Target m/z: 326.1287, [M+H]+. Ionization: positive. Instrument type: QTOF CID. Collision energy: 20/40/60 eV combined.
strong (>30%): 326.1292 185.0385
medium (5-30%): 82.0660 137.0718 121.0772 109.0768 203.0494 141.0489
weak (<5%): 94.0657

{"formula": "C13H19N5O3S", "smiles": "CC(C)(C)c1nc(NS(=O)(=O)c2cn3c(n2)CCCC3)no1", "name": "N-(5-tert-butyl-1,2,4-oxadiazol-3-yl)-5H,6H,7H,8H-imidazo[1,2-a]pyridine-2-sulfonamide"}
